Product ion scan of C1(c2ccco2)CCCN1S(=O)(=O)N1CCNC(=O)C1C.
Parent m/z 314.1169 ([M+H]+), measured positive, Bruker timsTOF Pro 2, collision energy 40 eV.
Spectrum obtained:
Major, 30-100%: 149.0383, 121.0655 [C8H9O+], 103.0548 [C8H7+]
Moderate, 5-30%: 77.0387 [C6H5+], 91.0548 [C7H7+], 93.0706 [C7H9+], 87.0922 [C4H11N2+], 113.0722 [C5H9N2O+]
Ion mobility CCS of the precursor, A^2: 160.4
